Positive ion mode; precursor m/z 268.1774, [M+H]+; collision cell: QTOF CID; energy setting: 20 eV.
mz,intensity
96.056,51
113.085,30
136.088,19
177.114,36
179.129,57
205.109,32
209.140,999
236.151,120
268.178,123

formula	C12H21N5O2
rdbe	5
smiles	CNC(=O)C1(COC)CCCN1Cc1cnn(C)n1
